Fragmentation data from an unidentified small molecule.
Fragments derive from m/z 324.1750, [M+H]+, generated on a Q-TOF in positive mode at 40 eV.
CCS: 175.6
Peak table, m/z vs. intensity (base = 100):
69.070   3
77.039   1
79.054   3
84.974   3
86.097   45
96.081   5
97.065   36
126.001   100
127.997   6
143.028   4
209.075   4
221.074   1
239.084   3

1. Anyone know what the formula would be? C16H25N3O2S
2. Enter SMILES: O1CCC(CNC(=O)c2csnc2C)(N2CCCCC2)CC1
